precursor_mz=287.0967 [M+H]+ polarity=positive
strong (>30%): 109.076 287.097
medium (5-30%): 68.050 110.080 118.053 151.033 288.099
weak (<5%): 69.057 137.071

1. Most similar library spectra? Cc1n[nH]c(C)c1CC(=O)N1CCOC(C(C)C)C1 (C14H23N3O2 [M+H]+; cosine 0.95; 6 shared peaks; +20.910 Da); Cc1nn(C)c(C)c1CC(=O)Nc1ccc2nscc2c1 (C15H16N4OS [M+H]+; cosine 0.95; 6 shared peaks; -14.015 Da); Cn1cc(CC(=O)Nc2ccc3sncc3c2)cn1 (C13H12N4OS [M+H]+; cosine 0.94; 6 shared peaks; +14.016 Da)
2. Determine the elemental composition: C14H14N4OS
3. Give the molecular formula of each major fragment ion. 151.033 C7H7N2S+; 137.071 C7H9N2O+; 118.053 C7H6N2+; 109.076 C6H9N2+
4. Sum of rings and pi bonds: 10
5. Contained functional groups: amide; benzene ring; pyrazole
6. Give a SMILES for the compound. c1(CC(=O)Nc2ccc3sncc3c2)c(C)n[nH]c1C
7. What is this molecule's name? N-(1,2-benzothiazol-5-yl)-2-(3,5-dimethyl-1H-pyrazol-4-yl)acetamide
8. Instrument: Bruker timsTOF Pro 2
9. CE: 20/40/60 eV combined
10. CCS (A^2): 177.7
